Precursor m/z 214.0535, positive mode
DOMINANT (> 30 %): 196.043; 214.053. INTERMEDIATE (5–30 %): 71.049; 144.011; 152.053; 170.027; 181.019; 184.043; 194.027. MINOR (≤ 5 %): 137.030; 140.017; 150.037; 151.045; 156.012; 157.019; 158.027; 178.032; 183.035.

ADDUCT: [M+H]+
FORMULA: C9H11NO3S
FRAGMENTS: 196.043 C9H10NO2S+; 184.043 C8H10NO2S+; 183.035 C8H9NO2S+; 181.019 C8H7NO2S+; 170.027 C7H8NO2S+; 152.053 C8H10NS+; 144.011 C5H6NO2S+; 71.049 C4H7O+
NEUTRAL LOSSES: H2O (water) to 196.043; CH2O (formaldehyde) to 184.043
SMILES: Cc1nc(C2CCCO2)sc1C(=O)O
INSTRUMENT: Orbitrap ID-X
COLLISION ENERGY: 30% (normalized)
